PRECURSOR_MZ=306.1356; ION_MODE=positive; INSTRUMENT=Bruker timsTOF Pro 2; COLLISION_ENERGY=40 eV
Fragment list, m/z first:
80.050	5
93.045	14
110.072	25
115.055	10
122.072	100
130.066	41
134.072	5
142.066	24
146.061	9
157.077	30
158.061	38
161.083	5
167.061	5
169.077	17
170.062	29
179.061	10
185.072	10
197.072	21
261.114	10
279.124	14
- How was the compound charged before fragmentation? [M+H]+
- Enter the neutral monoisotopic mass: 305.1277
- Elemental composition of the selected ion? C17H16N5O+
- Fragment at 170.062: C11H8NO+
- Formula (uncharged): C17H15N5O
- Unsaturation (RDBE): 13
- Moieties: lactam, aniline nitrogen, nitrile, benzene ring, pyrrolidine, pyrimidine
- Give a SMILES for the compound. Cc1ccnc(N2CC(C#N)C3(C2)C(=O)Nc2ccccc23)n1
- Which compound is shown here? 1'-(4-methylpyrimidin-2-yl)-2-oxo-1,2-dihydrospiro[indole-3,3'-pyrrolidine]-4'-carbonitrile
